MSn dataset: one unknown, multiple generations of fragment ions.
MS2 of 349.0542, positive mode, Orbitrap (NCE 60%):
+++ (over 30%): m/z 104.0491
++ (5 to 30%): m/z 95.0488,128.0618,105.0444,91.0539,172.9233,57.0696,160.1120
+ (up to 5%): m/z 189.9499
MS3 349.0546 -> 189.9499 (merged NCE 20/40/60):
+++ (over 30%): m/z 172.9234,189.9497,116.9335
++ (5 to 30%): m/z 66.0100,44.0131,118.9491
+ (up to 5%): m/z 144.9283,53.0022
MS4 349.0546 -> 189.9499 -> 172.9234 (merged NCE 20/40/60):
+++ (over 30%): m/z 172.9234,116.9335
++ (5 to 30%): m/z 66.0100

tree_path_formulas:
C16H18BrN2O2+ -(C11H13N)-> C5H5BrNO2+ -(H3N)-> C5H2BrO2+
Adduct: [M+H]+
Formula: C16H17BrN2O2
Smiles: CCCCC(=NNC(=O)c1ccc(Br)o1)c1ccccc1
